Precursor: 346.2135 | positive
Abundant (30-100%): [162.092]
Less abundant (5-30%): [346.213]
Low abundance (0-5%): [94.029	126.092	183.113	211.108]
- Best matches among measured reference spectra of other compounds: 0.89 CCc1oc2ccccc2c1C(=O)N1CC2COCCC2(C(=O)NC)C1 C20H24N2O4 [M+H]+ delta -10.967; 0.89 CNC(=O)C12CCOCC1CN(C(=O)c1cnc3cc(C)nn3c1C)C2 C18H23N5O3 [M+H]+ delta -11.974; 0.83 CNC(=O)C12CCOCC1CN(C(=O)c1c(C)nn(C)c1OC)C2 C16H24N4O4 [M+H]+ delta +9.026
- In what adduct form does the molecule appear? [M+H]+
- Monoisotopic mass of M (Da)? 345.2052
- Which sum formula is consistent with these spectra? C19H27N3O3
- Major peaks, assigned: 162.092 C10H12NO+
- Candidate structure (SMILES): CNC(=O)C12CCOCC1CN(C(=O)c1cccn1C1CCCC1)C2
- Which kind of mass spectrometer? Bruker timsTOF Pro 2
- Energy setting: 20 eV
- Collision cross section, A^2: 181.8
